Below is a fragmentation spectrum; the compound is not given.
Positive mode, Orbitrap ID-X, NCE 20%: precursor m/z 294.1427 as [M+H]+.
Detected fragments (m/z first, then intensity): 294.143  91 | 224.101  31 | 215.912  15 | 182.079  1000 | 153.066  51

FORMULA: C12H18F3N3O2
GROUPS: alcohol; tertiary amine; piperidine; trifluoromethyl
SMILES: CCCc1nc(CN2CCCC(O)(C(F)(F)F)C2)no1
